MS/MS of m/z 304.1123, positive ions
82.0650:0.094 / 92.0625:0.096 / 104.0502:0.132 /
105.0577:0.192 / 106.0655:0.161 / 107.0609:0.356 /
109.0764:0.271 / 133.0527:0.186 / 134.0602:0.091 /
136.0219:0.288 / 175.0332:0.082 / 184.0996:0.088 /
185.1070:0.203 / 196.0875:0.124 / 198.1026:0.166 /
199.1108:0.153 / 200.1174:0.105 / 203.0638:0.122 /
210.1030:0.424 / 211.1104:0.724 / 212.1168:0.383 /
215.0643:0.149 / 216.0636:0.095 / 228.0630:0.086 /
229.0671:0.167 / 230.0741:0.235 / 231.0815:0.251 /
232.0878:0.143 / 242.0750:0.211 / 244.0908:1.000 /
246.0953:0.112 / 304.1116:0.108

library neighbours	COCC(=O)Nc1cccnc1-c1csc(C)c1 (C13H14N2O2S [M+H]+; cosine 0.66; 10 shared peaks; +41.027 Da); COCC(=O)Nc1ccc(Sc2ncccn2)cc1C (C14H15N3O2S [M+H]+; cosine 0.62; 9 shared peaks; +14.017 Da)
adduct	[M+H]+
formula	C15H17N3O2S
fragments	244.0908 C13H14N3S+; 242.0750 C13H12N3S+; 230.0741 C12H12N3S+; 136.0219 C7H6NS+; 133.0527 C8H7NO+; 109.0764 C6H9N2+; 107.0609 C6H7N2+; 105.0577 C7H7N+
smiles	COCC(=O)Nc1ccc(Sc2nc(C)cc(C)n2)cc1
instrument	Bruker timsTOF Pro 2
collision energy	40 eV
ccs	174.0
